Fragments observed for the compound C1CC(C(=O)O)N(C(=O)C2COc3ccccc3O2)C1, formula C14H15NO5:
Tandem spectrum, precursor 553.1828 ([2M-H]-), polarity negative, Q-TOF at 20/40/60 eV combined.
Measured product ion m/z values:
m/z | интенсивность % | отнесение
108.023 | 7 | C6H4O2-
109.032 | 5 | C6H5O2-
114.056 | 95 | C5H8NO2-
135.046 | 3 | C8H7O2-
276.088 | 100 | 
